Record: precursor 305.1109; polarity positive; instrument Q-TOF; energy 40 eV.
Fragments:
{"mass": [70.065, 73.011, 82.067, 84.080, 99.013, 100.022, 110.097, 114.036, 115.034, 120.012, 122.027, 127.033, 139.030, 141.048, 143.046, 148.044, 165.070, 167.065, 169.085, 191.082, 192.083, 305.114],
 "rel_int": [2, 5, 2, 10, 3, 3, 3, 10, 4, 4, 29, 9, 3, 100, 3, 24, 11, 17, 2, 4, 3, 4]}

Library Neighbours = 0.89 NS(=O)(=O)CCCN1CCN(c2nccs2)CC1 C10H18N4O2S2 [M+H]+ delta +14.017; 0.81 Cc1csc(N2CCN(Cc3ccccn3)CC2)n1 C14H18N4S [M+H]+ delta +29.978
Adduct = [M+H]+
Formula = C11H20N4O2S2
Fragments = 148.044 C5H10NO2S+; 141.048 C6H9N2S+; 122.027 C3H8NO2S+
Smiles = Cc1csc(N2CCN(CCCS(N)(=O)=O)CC2)n1
